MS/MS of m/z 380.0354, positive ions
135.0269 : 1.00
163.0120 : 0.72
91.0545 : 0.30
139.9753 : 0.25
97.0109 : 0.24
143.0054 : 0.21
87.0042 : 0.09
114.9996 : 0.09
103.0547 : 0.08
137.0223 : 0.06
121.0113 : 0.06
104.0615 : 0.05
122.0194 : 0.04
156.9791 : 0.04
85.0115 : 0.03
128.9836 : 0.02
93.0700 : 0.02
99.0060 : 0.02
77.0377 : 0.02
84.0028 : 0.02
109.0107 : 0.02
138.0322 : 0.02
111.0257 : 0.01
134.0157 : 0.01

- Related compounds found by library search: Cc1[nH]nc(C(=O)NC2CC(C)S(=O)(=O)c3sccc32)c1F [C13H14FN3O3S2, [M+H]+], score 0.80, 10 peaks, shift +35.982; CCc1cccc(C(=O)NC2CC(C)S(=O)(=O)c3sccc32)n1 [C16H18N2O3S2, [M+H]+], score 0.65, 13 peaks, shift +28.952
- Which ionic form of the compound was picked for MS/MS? [M+H]+
- Which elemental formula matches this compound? C13H12F3N3O3S2
- Write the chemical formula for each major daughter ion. 163.0120 C5H2F3N2O+, 143.0054 C5HF2N2O+, 97.0109 C5H5S+
- Predicted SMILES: CC1CC(NC(=O)c2cc(C(F)(F)F)n[nH]2)c2ccsc2S1(=O)=O
- Instrument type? Bruker timsTOF Pro 2
- Which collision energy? 60 eV
- Collision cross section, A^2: 178.1
